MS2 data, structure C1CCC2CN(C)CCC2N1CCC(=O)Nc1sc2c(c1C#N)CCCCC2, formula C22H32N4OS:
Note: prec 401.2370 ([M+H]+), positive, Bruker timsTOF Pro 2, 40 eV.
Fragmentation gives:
>30%: 84.0813 / 110.0971 / 167.1551 / 356.1797 / 401.2379
5-30%: 96.0815 / 112.1127 / 122.0972 / 124.1127 / 138.1286 / 155.1551 / 330.1637
Ion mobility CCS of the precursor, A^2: 198.7
